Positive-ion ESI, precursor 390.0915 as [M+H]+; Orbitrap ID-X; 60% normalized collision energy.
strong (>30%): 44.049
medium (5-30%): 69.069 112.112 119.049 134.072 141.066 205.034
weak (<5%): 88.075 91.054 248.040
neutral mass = 389.0852
formula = C16H24INO2
smiles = Cc1ccc(OCCOCCNC2CCCC2)c(I)c1
